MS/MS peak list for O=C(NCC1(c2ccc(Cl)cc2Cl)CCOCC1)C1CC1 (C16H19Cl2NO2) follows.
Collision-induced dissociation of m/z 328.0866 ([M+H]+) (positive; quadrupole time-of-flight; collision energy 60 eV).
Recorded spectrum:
m_z=158.977 | height=100 | assignment=C7H5Cl2+
m_z=69.034 | height=27 | assignment=C4H5O+
m_z=129.070 | height=17
m_z=162.024 | height=9 | assignment=C10H7Cl+
m_z=123.000 | height=8 | assignment=C7H4Cl+
m_z=143.085 | height=7
m_z=128.061 | height=7
m_z=155.085 | height=6
m_z=175.031 | height=6 | assignment=C11H8Cl+
m_z=164.039 | height=5 | assignment=C10H9Cl+
m_z=127.055 | height=3
m_z=115.054 | height=3
m_z=142.078 | height=3
Ion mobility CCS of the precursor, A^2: 169.7
